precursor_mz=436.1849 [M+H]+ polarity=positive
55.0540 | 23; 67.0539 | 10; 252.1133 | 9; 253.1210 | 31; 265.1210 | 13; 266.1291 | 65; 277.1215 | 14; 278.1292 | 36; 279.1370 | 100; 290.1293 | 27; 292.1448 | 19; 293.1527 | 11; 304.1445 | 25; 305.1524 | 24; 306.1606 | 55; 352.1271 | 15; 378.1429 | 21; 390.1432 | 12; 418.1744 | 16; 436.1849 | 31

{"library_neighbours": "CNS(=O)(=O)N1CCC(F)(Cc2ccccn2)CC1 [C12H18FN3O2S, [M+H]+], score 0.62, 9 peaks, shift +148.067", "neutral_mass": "435.1770", "formula": "C22H24F3N3O3", "precursor_ion": "C22H25F3N3O3+", "fragments": "378.1429 C19H19F3N3O2+, 306.1606 C19H20N3O+, 304.1445 C19H18N3O+, 292.1448 C18H18N3O+, 290.1293 C18H16N3O+, 278.1292 C17H16N3O+, 266.1291 C16H16N3O+, 55.0540 C4H7+", "smiles": "Cc1cc(-c2ccc3nc(C4CCOCC4)n(CCOC(F)(F)F)c3c2)cn(C)c1=O", "instrument": "Orbitrap ID-X", "collision_energy": "60% (normalized)"}
